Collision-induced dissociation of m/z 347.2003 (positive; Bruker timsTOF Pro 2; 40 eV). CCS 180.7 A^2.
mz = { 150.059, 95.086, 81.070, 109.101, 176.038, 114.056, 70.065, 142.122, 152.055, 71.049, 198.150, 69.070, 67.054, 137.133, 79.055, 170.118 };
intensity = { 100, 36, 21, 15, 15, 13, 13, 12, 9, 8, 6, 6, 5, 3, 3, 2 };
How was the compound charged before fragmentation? [M+H]+. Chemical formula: C16H30N2O4S. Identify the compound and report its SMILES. CCC(CC)C1CC(NC(=O)N2CCS(=O)(=O)CC2C)CCO1. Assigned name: 3-methyl-1,1-dioxo-N-[2-(pentan-3-yl)oxan-4-yl]-1lambda6-thiomorpholine-4-carboxamide.
